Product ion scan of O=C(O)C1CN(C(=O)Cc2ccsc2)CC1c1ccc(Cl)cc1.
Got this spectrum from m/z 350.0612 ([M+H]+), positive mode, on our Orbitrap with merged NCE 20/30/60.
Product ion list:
mz = 55.018 97.010 125.015 128.062 144.057 145.064 145.088 151.031 154.041 163.031 166.042 179.026 180.058 208.053 226.063 332.051 350.061
Rel. Int. = 0.03 1.00 0.02 0.07 0.10 0.04 0.02 0.06 0.05 0.08 0.02 0.11 0.05 0.60 0.66 0.03 0.30
assignment = [C3H3O+] [C5H5S+] [C7H6Cl+] [C10H8+] - [C10H9O+] [C10H11N+] [C9H8Cl+] [C8H9ClN+] [C10H8Cl+] [C9H9ClN+] [C10H8ClO+] [C10H11ClN+] [C11H11ClNO+] [C11H13ClNO2+] [C17H15ClNO2S+] [C17H17ClNO3S+]
